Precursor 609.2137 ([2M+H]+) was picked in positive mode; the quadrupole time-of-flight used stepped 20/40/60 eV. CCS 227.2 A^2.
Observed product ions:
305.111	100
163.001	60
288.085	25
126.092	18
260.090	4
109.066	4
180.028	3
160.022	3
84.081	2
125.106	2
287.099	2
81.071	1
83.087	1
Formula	C13H15F3N2O3
Fragments	126.092 C7H12NO+
Smiles	CC1(C)NC(=O)CCC1NC(=O)c1ccoc1C(F)(F)F
